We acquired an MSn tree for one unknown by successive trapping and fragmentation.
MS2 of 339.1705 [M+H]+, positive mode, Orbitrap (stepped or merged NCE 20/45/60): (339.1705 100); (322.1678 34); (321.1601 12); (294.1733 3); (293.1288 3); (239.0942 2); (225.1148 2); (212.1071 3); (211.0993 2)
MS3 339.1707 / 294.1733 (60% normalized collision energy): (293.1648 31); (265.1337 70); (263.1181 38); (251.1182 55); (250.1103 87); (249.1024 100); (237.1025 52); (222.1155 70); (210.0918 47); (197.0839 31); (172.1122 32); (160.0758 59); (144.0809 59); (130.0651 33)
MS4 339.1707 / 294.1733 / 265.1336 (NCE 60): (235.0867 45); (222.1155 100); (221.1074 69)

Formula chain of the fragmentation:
C20H23N2O3+, minus CHO2 gives C19H22N2O+, minus C2H5 gives C17H17N2O+
Formula: C20H22N2O3
Class: Organoheterocyclic compounds / Quinolizines
Smiles: COc1ccc2c(c1)N1C(=O)CC34C=CC[N+]5([O-])CCC2C(CC3)C145
